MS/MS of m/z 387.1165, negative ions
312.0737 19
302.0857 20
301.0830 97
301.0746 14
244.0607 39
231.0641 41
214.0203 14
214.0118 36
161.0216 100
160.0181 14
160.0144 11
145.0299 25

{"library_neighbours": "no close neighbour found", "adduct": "[M+HCOO]-", "formula": "C16H17F3N2O3", "smiles": "C=CCOc1ccc(C(F)(F)F)cc1C(=O)NC1CCC(=O)NC1", "instrument": "Bruker timsTOF Pro 2", "collision_energy": "40 eV", "ccs": "183.6"}
